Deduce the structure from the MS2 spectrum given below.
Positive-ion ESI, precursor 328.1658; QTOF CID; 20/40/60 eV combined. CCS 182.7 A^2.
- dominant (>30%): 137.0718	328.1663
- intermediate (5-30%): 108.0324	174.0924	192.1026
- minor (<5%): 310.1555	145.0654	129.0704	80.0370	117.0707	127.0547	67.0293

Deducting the [M+H]+ adduct from the precursor gives 328.1658 - 1.0073 = 327.1585 Da.
Of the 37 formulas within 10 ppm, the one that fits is C18H21N3O3 (+0.7 ppm, RDBE 10).
Peak-by-peak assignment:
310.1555 C18H20N3O2+, loss of water (H2O)
192.1026 C11H14NO2+, loss of C7H8N2O
174.0924 C11H12NO+, loss of C7H10N2O2
145.0654 C10H9O+, loss of C8H13N3O2
137.0718 C7H9N2O+, loss of C11H13NO2
108.0324 C5H4N2O+, loss of C13H18NO2
Fragment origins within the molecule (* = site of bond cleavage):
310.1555 *C(=O)C1CN(C(=O)c2cc(CCC)n[nH]2)CC1c1ccccc1
192.1026 *N1CC(C(=O)O)C(c2ccccc2)C1
137.0718 *C(=O)c1cc(CCC)n[nH]1
108.0324 *Cc1cc(C(*)=O)[nH]n1
Taken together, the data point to CCCc1cc(C(=O)N2CC(C(=O)O)C(c3ccccc3)C2)[nH]n1 (C18H21N3O3).
